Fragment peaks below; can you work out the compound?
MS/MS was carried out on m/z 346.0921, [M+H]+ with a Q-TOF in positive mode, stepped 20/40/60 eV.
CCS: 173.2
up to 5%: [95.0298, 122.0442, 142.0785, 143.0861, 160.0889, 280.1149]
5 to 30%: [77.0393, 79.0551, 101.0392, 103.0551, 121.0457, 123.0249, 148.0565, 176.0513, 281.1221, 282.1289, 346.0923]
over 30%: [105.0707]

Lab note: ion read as [M+H]+, so M = 346.0921 - 1.0073 = 345.0848 Da.
Taking C18H16FNO3S from the 85 candidates at 10 ppm (+3.9 ppm error, RDBE 11).
Sub-formulas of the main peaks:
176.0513 C10H7FNO+, loss of C8H10O2S
148.0565 C9H7FN+, loss of C9H10O3S
This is 2-(4-fluorophenyl)-4-{[(3-methylphenyl)methanesulfonyl]methyl}-1,3-oxazole (C18H16FNO3S): Cc1cccc(CS(=O)(=O)Cc2coc(-c3ccc(F)cc3)n2)c1
Isomeric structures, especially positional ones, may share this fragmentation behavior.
